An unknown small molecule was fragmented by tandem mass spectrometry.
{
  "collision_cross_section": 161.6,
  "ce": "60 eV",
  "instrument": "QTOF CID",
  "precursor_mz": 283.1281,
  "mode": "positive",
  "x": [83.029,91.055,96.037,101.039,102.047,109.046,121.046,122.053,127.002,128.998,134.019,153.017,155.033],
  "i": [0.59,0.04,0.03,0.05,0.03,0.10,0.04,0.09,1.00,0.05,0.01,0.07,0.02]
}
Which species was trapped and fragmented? [M+H]+. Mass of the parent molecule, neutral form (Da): 282.1202. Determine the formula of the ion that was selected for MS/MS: C14H20FN2OS+. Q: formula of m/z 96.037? C6H5F+. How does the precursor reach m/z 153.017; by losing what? C6H14N2O. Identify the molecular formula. C14H19FN2OS. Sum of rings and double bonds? 6. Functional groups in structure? amide; tertiary amine; thioether; benzene ring; piperidine; aryl fluoride. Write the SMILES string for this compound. NC(=O)C1CCN(CCSc2ccccc2F)CC1. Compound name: 1-{2-[(2-fluorophenyl)sulfanyl]ethyl}piperidine-4-carboxamide.
